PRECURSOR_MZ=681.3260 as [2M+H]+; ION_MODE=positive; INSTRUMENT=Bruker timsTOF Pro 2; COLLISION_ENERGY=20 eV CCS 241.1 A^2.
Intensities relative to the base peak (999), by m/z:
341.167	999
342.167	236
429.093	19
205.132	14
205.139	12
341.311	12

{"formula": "C20H21FN2O2", "smiles": "CNC(=O)c1ccc(CN(C(=O)Cc2ccccc2F)C2CC2)cc1", "name": "4-{[N-cyclopropyl-2-(2-fluorophenyl)acetamido]methyl}-N-methylbenzamide"}
